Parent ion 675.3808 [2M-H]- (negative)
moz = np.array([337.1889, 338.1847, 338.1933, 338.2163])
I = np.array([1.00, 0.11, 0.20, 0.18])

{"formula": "C16H26N4O4", "instrument": "Bruker timsTOF Pro 2", "collision_energy": "40 eV", "ccs": "269.6"}
